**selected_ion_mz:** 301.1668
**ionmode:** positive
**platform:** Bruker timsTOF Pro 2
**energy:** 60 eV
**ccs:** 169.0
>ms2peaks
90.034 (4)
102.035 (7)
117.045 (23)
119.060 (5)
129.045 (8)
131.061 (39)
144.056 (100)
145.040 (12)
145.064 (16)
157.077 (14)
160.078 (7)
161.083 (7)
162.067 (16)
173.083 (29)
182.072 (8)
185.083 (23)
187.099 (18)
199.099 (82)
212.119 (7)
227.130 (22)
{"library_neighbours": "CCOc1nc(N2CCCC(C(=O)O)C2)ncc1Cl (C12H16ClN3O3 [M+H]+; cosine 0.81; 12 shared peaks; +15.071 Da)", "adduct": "[M+H]+", "candidate_formulas": "C16H20N4O2 (+3.0 ppm), C11H26FN2O4P (-6.3 ppm), C13H24N4O2S (-8.2 ppm); 25 CHNOPSFCl formulas within 10 ppm", "formula": "C16H20N4O2", "fragments": "227.130 C13H15N4+, 199.099 C11H11N4+, 187.099 C10H11N4+, 185.083 C10H9N4+, 182.072 C11H8N3+, 173.083 C9H9N4+, 144.056 C8H6N3+, 131.061 C8H7N2+", "groups": "ester; benzene ring; piperidine; pyrimidine", "smiles": "c12ccccc1c(N)nc(N1CCCC(C(=O)OCC)C1)n2"}
